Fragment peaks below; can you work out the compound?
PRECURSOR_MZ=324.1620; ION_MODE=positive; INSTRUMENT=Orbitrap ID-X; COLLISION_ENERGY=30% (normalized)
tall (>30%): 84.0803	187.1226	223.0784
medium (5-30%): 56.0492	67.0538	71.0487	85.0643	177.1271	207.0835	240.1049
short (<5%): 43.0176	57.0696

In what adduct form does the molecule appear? [M+H]+. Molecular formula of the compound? C17H25NO3S. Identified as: 4-cyclohexyl-N-(tetrahydro-2-furanylmethyl)benzenesulfonamide. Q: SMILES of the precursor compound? O1CCCC1CNS(=O)(=O)c1ccc(C2CCCCC2)cc1.
